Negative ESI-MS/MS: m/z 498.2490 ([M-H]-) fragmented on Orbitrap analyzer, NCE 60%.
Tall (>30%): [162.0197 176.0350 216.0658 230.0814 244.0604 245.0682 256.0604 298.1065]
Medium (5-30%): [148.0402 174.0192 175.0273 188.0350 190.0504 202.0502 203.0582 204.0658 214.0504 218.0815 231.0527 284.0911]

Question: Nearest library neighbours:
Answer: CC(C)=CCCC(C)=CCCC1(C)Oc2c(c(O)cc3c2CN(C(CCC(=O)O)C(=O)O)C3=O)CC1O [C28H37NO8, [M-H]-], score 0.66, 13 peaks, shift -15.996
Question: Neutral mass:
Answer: 499.2570
Question: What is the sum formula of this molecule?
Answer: C28H37NO7
Question: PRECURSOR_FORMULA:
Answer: C28H36NO7-
Question: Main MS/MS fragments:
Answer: 256.0604 C14H10NO4-, 244.0604 C13H10NO4-, 230.0814 C13H12NO3-, 176.0350 C9H6NO3-, 162.0197 C8H4NO3-
